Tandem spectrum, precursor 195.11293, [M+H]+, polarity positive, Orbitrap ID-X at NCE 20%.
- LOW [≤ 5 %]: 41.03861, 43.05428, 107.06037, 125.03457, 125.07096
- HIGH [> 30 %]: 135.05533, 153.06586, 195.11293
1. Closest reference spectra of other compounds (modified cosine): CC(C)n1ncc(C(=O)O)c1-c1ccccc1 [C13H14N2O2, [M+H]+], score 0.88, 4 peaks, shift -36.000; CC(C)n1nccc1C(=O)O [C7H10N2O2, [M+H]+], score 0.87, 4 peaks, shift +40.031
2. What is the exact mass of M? 194.1055
3. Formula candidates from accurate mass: C10H14N2O2 (+0.6 ppm)
4. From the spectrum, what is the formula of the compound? C10H14N2O2
5. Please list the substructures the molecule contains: carboxylic acid; pyrazole
6. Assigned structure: CC(C)n1ncc(C(=O)O)c1C1CC1
